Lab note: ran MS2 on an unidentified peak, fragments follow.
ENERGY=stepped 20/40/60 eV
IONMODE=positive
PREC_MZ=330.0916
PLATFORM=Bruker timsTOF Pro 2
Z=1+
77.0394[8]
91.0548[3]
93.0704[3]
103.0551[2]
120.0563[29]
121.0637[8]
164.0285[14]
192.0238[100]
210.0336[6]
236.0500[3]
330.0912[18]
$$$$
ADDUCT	[M+H]+
FORMULA	C16H15N3O3S
GROUPS	ester, benzene ring, pyrazole, thiazole
SMILES	Cn1cc(-c2nc(C(=O)OCCOc3ccccc3)cs2)cn1
